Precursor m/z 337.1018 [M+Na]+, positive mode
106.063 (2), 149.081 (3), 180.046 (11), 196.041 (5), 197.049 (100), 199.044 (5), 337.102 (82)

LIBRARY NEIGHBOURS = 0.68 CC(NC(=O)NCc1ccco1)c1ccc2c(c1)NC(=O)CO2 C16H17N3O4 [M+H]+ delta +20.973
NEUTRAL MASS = 314.1123
FORMULA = C14H22N2O2S2
FRAGMENTS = 197.049 C7H12NNaO2S+; 196.041 C7H11NNaO2S+; 180.046 C7H11NNaOS+
SMILES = CC(C)c1nc(CS(=O)CC(=O)NC2CCCC2)cs1
INSTRUMENT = Bruker timsTOF Pro 2
COLLISION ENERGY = stepped 20/40/60 eV
CCS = 181.1
